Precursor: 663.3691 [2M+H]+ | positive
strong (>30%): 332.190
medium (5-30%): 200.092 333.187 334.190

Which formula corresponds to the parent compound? C20H21N5. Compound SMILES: CCCC(Nc1nn2c(C)nnc2c2ccccc12)c1ccccc1. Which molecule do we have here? 3-methyl-N-(1-phenylbutyl)-[1,2,4]triazolo[3,4-a]phthalazin-6-amine. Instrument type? Bruker timsTOF Pro 2. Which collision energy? 40 eV. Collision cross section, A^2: 278.5.
